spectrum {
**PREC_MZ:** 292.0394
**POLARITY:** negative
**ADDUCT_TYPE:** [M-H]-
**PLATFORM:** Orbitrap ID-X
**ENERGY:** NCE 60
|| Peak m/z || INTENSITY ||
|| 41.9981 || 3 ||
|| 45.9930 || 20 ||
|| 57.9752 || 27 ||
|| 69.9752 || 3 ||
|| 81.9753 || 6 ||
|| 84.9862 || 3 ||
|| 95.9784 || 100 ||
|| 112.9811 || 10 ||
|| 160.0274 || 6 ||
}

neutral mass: 293.0470
candidate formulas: C10H13F2N3OS2 (-0.5 ppm), C10H13FNO6P (+0.8 ppm), C12H11N3O4S (-1.2 ppm), C7H11F4N3O3S (+3.2 ppm), C14H12ClNO4 (+4.1 ppm); 29 CHNOPSFCl formulas within 5 ppm
formula: C12H11N3O4S
precursor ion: C12H10N3O4S-
fragments: 112.9811 C3HN2OS-, 95.9784 C3N2S-, 45.9930 NO2-
groups: amide, nitro, benzene ring, thiazole
smiles: CCOc1ccc(C(=O)Nc2ncc([N+](=O)[O-])s2)cc1
